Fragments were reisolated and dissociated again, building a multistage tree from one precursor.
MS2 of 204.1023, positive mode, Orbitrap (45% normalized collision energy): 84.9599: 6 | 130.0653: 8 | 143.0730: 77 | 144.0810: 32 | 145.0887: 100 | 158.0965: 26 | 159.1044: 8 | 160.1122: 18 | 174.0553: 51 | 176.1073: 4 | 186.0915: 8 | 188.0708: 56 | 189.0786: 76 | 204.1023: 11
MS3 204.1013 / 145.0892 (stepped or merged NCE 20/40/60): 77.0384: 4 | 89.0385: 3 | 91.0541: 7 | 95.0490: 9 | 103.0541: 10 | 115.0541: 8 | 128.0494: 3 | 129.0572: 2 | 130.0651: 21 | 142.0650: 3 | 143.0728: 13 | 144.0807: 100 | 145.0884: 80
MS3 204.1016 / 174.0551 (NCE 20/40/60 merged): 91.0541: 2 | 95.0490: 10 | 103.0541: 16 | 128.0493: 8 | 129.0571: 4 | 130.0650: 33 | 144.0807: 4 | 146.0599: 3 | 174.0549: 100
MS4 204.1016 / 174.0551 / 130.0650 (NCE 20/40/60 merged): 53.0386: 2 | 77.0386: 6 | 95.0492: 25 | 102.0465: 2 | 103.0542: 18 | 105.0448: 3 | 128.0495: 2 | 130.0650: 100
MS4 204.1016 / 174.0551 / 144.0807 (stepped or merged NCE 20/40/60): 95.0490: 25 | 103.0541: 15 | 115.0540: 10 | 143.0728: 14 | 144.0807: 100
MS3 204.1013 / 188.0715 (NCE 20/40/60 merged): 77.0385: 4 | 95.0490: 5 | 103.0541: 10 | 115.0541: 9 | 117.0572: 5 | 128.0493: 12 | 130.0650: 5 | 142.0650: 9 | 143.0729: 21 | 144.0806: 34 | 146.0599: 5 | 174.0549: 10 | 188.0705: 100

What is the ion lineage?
C12H14NO2+, minus C2H3O2 gives C10H11N+
C12H14NO2+, minus C2H6 gives C10H8NO2+, minus CO2 gives C9H8N+
C12H14NO2+, minus CH4 gives C11H10NO2+
Which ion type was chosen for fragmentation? [M+H]+. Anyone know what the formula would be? C12H13NO2. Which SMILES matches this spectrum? CC1=Nc2cccc(C(=O)O)c2C1(C)C.
